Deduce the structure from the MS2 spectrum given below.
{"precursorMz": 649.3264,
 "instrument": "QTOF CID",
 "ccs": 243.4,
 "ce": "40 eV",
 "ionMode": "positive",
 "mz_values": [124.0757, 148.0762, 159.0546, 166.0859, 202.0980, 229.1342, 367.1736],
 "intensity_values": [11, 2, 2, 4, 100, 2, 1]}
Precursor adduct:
[2M+H]+
Molecular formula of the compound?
C18H20N4O2
Resolved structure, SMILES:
Cc1ccc2[nH]nc(C(=O)N3CCOCC3c3cccn3C)c2c1
